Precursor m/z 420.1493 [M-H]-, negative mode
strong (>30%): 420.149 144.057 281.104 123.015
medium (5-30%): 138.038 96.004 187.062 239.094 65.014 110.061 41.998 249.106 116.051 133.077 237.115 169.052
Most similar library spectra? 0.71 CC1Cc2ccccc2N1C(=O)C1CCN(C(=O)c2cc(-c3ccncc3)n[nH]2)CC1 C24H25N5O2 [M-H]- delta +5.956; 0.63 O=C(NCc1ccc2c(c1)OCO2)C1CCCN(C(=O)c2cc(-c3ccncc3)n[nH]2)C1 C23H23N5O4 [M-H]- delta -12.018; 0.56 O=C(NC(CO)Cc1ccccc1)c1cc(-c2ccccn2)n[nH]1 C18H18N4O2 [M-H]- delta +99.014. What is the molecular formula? C22H23N5O2S. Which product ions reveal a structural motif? 41.998 = cyanate. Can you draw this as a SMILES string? CSc1cccc(NC(=O)C2CCN(C(=O)c3cc(-c4ccncc4)n[nH]3)CC2)c1. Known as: N-[3-(METHYLSULFANYL)PHENYL]-1-[5-(PYRIDIN-4-YL)-1H-PYRAZOLE-3-CARBONYL]PIPERIDINE-4-CARBOXAMIDE. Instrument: Orbitrap ID-X, MSn scans merged into one pseudo-MS2. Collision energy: NCE 20/40/45/60 merged.
